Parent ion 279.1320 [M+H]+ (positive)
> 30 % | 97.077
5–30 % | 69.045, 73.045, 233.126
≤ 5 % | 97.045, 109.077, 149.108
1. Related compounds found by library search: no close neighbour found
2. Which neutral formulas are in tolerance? C12H17F3N2O2 (+1.8 ppm), C10H22N4OS2 (+4.4 ppm), C12H20F2N2OS (-6.2 ppm); 17 CHNOPSFCl formulas within 10 ppm
3. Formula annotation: C12H17F3N2O2
4. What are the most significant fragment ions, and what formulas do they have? 233.126 C11H16F3N2+, 97.077 C5H9N2+, 69.045 C3H5N2+
5. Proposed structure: CCc1cnn(C(C)(CCCC(F)(F)F)C(=O)O)c1
6. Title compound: 2-(4-ethyl-1H-pyrazol-1-yl)-6,6,6-trifluoro-2-methylhexanoic acid
7. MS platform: Bruker timsTOF Pro 2
8. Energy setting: 40 eV
9. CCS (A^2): 156.9
